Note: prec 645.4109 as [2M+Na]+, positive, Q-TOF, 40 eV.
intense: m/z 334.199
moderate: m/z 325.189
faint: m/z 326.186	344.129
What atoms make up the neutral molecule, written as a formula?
C17H29NO4
Top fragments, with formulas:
334.199 C17H29NNaO4+
